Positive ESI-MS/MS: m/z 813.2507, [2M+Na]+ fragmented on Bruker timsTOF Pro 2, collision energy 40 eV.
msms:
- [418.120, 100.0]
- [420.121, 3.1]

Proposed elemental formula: C21H21N3O3S.
